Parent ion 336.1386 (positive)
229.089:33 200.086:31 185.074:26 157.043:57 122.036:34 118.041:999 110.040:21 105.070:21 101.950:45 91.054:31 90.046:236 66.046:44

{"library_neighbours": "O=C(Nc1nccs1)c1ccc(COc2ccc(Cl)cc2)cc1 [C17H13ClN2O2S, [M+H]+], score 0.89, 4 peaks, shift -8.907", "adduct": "[M+H]+", "candidate_formulas": "C16H18F5NO (+1.4 ppm), C14H26NO4PS (-2.1 ppm), C21H18FNO2 (-2.5 ppm), C14H18FN7S (-4.5 ppm), C13H25ClF3NOS (+4.7 ppm); 28 CHNOPSFCl formulas within 5 ppm", "formula": "C21H18FNO2", "diagnostic_ions": "91.054 = benzyl/tropylium", "smiles": "c1(C(=O)Nc2ccc(F)cc2)ccc(COc2cccc(C)c2)cc1", "name": "N-(4-fluorophenyl)-4-[(3-methylphenoxy)methyl]benzamide", "instrument": "Orbitrap ID-X", "collision_energy": "NCE 60"}
